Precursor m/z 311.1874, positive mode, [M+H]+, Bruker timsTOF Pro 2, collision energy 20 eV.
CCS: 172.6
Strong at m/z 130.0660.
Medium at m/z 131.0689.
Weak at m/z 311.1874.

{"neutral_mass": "310.1794", "formula": "C18H22N4O", "precursor_ion": "C18H23N4O+", "fragments": "130.0660 C9H8N+", "groups": "alcohol; secondary amine; benzene ring; indole; pyrazole", "smiles": "OC1CC(Cn2cccn2)CC1NCc1cccc2cc[nH]c12"}
